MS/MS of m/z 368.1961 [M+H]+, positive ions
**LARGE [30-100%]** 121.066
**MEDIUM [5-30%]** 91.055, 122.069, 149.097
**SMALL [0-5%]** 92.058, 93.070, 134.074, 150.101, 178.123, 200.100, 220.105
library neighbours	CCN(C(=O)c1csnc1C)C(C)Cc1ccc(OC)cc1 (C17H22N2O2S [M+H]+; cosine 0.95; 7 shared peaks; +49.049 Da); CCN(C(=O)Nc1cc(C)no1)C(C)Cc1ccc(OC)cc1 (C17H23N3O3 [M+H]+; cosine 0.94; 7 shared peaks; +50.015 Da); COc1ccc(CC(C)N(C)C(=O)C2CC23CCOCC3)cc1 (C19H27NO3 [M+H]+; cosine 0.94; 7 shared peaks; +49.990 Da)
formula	C19H24F3N3O
groups	methoxy, secondary amine, benzene ring, imidazole, trifluoromethyl
smiles	C(F)(F)(F)c1cn2c(n1)CCC(CNC(C)Cc1ccccc1OC)C2
name	[1-(2-methoxyphenyl)propan-2-yl]({[2-(trifluoromethyl)-5H,6H,7H,8H-imidazo[1,2-a]pyridin-6-yl]methyl})amine
instrument	Bruker timsTOF Pro 2
collision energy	40 eV
ccs	176.9
